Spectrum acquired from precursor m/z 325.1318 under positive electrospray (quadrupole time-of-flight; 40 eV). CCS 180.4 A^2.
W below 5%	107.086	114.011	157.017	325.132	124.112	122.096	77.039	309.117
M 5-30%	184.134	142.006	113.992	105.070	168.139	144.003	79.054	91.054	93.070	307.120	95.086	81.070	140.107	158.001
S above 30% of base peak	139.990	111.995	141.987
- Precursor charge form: [M+H]+
- Based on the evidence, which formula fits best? C16H21ClN2O3
- Structure, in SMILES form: C1CC(CO)N(C(=O)c2cncc(Cl)c2)CC12CCOCC2
